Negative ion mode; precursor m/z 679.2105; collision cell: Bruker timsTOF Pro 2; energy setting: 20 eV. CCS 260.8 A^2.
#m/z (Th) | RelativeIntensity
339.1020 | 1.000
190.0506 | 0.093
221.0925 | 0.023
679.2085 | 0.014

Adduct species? [2M-H]-
Which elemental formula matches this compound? C15H20N2O5S
Structure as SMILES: CN(C(=O)NC(Cc1ccccc1)C(=O)O)C1CCS(=O)(=O)C1
